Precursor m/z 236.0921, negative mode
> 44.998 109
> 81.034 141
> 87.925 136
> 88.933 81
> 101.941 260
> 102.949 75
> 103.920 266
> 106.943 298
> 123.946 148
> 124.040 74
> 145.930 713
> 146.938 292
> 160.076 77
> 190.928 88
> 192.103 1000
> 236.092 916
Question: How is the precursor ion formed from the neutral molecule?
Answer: [M-H]-
Question: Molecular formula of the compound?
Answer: C12H15NO4
Question: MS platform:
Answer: Orbitrap ID-X
Question: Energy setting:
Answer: 20% (normalized)
